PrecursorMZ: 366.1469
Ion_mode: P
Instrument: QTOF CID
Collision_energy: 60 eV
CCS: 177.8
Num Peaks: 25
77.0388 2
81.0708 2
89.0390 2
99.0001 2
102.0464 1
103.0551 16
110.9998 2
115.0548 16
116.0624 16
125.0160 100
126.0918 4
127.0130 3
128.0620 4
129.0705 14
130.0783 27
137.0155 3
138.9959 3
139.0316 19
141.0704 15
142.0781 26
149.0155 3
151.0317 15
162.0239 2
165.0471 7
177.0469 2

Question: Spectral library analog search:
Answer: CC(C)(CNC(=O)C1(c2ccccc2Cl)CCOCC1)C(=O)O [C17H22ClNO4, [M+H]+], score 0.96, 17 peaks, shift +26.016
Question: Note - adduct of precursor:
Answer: [M+H]+
Question: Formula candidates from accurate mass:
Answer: C19H24ClNO4 (+0.7 ppm), C13H25ClN5O3P (+3.5 ppm), C13H24F4NO4P (+4.7 ppm), C12H21ClFN7O3 (+4.9 ppm), C11H25ClFN3O7 (+8.5 ppm); 85 CHNOPSFCl formulas within 10 ppm
Question: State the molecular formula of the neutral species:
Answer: C19H24ClNO4
Question: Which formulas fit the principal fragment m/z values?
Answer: 142.0781 C11H10+, 130.0783 C10H10+, 125.0160 C7H6Cl+
Question: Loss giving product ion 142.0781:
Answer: C8H15ClNO4
Question: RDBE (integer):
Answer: 8
Question: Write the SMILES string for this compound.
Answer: c1ccc(C2(C(=O)NC3CCC(C(=O)O)CC3)CCOCC2)c(Cl)c1
